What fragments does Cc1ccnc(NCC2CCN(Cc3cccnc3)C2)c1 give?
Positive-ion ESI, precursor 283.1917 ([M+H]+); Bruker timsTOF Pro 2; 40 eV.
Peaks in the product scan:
82.0661 105 C5H8N+
92.0504 999 C6H6N+
94.0659 632 C6H8N+
109.0767 369 C6H9N2+
121.0768 624 C7H9N2+
132.0818 68 C9H10N+
133.0769 92 C8H9N2+
146.0974 28 C10H12N+
147.0941 149 C9H11N2+
160.0999 25 C10H12N2+
161.1080 65 C10H13N2+
163.1236 47 C10H15N2+
173.1081 236 C11H13N2+
175.1237 264 C11H15N2+
190.1344 72 C11H16N3+
283.1913 30 C17H23N4+
